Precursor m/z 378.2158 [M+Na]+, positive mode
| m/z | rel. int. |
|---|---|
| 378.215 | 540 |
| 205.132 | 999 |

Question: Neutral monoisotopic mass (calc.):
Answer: 355.2260
Question: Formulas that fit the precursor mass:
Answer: C21H29N3O2 (+1.7 ppm), C11H30FN9OS (-3.5 ppm), C20H34ClNO2 (-3.5 ppm), C14H34N3O5P (+8.4 ppm); 32 CHNOPSFCl formulas within 10 ppm
Question: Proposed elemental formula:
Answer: C21H29N3O2
Question: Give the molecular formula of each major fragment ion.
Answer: 205.132 C10H18N2NaO+
Question: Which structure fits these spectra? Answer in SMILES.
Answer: O=C(NCc1ccc(C2CC2)cc1)N1CCC(N2CCCCC2=O)CC1
Question: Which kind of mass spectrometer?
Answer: Bruker timsTOF Pro 2
Question: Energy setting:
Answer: 40 eV
Question: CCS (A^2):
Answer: 185.1
